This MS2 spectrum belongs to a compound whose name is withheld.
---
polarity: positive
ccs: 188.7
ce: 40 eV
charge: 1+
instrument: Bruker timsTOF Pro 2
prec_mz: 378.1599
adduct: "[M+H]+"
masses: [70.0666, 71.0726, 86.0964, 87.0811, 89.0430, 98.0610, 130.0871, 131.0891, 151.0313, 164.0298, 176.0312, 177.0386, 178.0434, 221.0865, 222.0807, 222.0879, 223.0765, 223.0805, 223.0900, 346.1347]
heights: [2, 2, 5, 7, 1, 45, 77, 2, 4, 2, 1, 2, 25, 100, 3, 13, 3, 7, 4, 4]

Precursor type [M+H]+; M(neutral) = 378.1599 - 1.0073 = 377.1526 Da.
Taking C17H23N5O3S from the 93 candidates at 10 ppm (+1.2 ppm error, RDBE 9).
Identify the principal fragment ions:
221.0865 C10H13N4S+, loss of C7H11NO3
178.0434 C8H8N3S+, loss of C9H16N2O3
130.0871 C6H12NO2+, loss of C11H12N4OS
98.0610 C5H8NO+, loss of C12H16N4O2S
87.0811 C5H11O+, loss of C12H13N5O2S
These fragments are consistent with methyl N-[(2S)-3-methyl-1-oxo-1-(4-{[1,3]thiazolo[5,4-b]pyridin-2-yl}piperazin-1-yl)butan-2-yl]carbamate, C17H23N5O3S (COC(=O)NC(C(=O)N1CCN(c2nc3cccnc3s2)CC1)C(C)C).
